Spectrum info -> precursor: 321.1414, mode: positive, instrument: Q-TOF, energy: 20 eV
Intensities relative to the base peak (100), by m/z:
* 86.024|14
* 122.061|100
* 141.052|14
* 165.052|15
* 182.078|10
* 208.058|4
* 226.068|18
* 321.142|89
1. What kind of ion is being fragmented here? [M+H]+
2. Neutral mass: 320.1336
3. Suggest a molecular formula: C17H18F2N2O2
4. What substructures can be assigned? amide; alcohol; benzene ring; pyrrolidine; aryl fluoride
5. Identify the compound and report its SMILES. Cc1ccc(C(=O)N2CC(O)CC2c2cc(F)ccc2F)n1C
